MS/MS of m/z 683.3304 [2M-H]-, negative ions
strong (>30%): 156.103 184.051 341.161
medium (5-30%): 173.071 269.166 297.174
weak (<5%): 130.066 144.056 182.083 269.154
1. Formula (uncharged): C18H22N4O3
2. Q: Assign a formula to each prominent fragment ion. 341.161 C18H21N4O3-; 297.174 C17H21N4O-; 184.051 C10H6N3O-; 182.083 C9H12NO3-; 156.103 C8H14NO2-
3. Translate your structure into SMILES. O=C(O)CCC1CCCCN1C(=O)Cn1cc(-c2ccccc2)nn1
4. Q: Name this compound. 3-{1-[2-(4-phenyl-1H-1,2,3-triazol-1-yl)acetyl]piperidin-2-yl}propanoic acid
5. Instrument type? Bruker timsTOF Pro 2
6. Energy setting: 60 eV
7. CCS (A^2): 256.1
